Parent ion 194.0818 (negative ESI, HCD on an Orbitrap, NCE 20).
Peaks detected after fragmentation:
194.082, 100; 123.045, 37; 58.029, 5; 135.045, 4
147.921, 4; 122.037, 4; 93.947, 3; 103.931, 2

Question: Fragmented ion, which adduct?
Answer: [M-H]-
Question: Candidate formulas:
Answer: C8H15F2NS (-1.3 ppm), C5H14ClN5O (+2.0 ppm), C10H13NO3 (-2.4 ppm)
Question: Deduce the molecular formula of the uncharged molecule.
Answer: C10H13NO3
Question: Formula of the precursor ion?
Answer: C10H12NO3-
Question: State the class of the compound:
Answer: Benzenediols
Question: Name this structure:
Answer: N-Acetyldopamine
Question: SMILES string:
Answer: c1cc(O)c(O)cc1CCNC(C)=O
